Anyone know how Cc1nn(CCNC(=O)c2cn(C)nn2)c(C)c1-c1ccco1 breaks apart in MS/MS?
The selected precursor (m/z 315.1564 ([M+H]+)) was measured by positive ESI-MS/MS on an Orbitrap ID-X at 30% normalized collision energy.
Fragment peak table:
ions = [(153.0767, 999), (189.1019, 548), (125.0707, 322), (82.0285, 312), (72.0442, 242), (216.1128, 102), (163.0863, 90), (128.1067, 83), (315.1550, 71), (228.0764, 57), (97.0758, 47), (100.0755, 46)]
